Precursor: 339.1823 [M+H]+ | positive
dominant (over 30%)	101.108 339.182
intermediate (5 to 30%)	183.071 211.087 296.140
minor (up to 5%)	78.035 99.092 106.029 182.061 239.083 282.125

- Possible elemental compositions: C11H24ClFN8O (+1.4 ppm), C19H22N4O2 (+2.2 ppm), C15H27FO7 (+2.8 ppm), C15H30O6S (-3.8 ppm); 38 CHNOPSFCl formulas within 10 ppm
- Which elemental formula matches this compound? C19H22N4O2
- Interpreted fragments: 296.140 C17H18N3O2+; 211.087 C13H11N2O+; 106.029 C6H4NO+; 101.108 C5H13N2+; 99.092 C5H11N2+
- Can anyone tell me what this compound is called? N-{3-[2-(4-methylpiperazin-1-yl)-2-oxoethyl]phenyl}pyridine-4-carboxamide
- SMILES: CN1CCN(C(=O)Cc2cccc(NC(=O)c3ccncc3)c2)CC1
- Instrument: Bruker timsTOF Pro 2
- Energy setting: stepped 20/40/60 eV
- CCS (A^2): 180.5
